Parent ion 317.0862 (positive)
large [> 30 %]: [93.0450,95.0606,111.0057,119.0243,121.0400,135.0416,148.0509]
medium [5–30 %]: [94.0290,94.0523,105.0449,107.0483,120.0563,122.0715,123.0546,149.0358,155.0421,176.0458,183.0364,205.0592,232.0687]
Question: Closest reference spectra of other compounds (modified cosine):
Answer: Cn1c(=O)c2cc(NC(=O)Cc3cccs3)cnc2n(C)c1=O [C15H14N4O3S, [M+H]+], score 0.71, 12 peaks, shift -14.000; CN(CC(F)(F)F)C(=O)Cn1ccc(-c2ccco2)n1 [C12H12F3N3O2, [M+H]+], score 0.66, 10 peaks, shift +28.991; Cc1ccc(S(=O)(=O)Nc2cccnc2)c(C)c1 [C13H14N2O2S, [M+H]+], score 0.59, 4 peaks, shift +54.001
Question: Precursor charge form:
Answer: [M+H]+
Question: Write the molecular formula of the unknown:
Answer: C12H11F3N4O3
Question: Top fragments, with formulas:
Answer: 176.0458 C8H6N3O2+, 148.0509 C7H6N3O+, 111.0057 C3H2F3O+
Question: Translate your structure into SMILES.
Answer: Cn1c(=O)c2cc(NC(=O)CC(F)(F)F)cnc2n(C)c1=O
Question: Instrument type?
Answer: Bruker timsTOF Pro 2
Question: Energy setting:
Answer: 60 eV
Question: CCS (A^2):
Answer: 168.3
